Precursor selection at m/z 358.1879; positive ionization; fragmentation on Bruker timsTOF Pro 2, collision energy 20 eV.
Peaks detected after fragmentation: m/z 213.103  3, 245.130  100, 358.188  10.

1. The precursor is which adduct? [M+H]+
2. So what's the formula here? C18H23N5O3
3. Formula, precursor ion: C18H24N5O3+
4. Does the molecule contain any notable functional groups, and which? methoxy; tertiary amine; nitrile; benzene ring; pyrrolidine
5. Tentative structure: CCn1c(C2CC(OC)CN2CCOc2ccc(C#N)cc2)n[nH]c1=O
